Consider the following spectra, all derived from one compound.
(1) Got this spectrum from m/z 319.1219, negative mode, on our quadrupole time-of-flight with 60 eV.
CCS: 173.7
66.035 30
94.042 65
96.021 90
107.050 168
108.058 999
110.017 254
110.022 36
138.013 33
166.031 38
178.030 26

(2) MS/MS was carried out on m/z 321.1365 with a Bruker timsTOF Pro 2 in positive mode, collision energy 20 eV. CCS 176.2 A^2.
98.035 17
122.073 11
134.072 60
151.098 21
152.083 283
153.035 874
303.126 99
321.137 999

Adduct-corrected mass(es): 320.1292 from 319.1219 as [M-H]-; 320.1292 from 321.1365 as [M+H]+.
Write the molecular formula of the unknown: C15H17FN4O3. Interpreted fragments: from the [M-H]- precursor, 166.031 C8H5FNO2-; 107.050 C7H7O-; 66.035 C4H4N-. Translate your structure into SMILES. C1(c2ncn[nH]2)CCC(CNC(=O)c2ccc(OC)c(F)c2)O1.
